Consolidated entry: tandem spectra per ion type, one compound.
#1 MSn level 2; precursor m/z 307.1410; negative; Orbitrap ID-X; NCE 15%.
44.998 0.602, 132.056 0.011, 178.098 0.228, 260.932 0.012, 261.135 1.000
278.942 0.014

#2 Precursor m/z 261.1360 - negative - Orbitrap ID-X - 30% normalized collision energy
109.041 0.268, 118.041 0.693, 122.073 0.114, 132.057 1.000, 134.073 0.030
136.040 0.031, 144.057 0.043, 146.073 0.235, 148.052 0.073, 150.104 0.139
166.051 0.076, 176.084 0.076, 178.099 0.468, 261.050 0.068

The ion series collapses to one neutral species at 262.1428 from 307.1410 as [M+HCOO]-, 262.1433 from 261.1360 as [M-H]-.
Which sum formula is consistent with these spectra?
C13H18N4O2
Fragment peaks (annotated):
from the [M+HCOO]- precursor, 261.135 C13H17N4O2-; 178.098 C9H12N3O-
Translate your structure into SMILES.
O=C(Nc1cccnc1N1CCOCC1)NC1CC1
